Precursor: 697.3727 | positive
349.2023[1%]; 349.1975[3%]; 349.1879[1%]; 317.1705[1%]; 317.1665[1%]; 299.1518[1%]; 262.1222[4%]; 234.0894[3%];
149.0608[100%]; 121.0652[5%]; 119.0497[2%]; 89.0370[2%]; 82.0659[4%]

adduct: [2M+H]+
neutral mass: 348.1838
formula: C22H24N2O2
fragments: 149.0608 C9H9O2+; 121.0652 C8H9O+; 82.0659 C5H8N+
name: 2-{1-[3-(methoxymethyl)benzoyl]piperidin-4-yl}-1H-indole
smiles: COCc1cccc(C(=O)N2CCC(c3cc4ccccc4[nH]3)CC2)c1
instrument: Bruker timsTOF Pro 2
collision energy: 60 eV
ccs: 267.7
